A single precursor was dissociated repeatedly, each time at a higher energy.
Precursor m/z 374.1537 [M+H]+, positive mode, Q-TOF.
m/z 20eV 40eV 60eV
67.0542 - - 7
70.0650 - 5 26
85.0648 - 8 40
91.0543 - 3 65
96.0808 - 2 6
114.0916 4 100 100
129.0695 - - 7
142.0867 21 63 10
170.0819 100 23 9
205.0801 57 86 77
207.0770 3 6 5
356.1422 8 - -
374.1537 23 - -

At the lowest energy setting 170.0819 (C8H12NO3+) is the base peak; at the highest, 114.0916 (C6H12NO+) is.
Question: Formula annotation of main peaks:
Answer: 205.0801 C11H13N2S+; 170.0819 C8H12NO3+; 142.0867 C7H12NO2+; 114.0916 C6H12NO+; 91.0543 C7H7+; 85.0648 C5H9O+; 70.0650 C4H8N+
Question: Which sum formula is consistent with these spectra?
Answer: C19H23N3O3S
Question: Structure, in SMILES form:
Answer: Cc1nc(NC(=O)CN2CCCCC(O)C2=O)sc1Cc1ccccc1
Question: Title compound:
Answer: N-(5-benzyl-4-methyl-1,3-thiazol-2-yl)-2-(3-hydroxy-2-oxoazepan-1-yl)acetamide
